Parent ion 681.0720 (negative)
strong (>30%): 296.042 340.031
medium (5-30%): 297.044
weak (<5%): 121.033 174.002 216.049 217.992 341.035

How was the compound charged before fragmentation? [2M-H]-
Which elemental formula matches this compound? C14H15NO5S2
Write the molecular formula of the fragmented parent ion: C28H29N2O10S4-
Fragment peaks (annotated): 296.042 C13H14NO3S2-; 174.002 C9H4NOS-
Functional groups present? carboxylic acid; amide; sulfone; benzene ring; thiophene
Any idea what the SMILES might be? CC(C)(C(=O)Nc1ccc2sc(C(=O)O)cc2c1)S(C)(=O)=O
Structure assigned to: 5-(2-methanesulfonyl-2-methylpropanamido)-1-benzothiophene-2-carboxylic acid
MS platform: Bruker timsTOF Pro 2
Collision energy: 40 eV
Collision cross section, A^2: 251.5
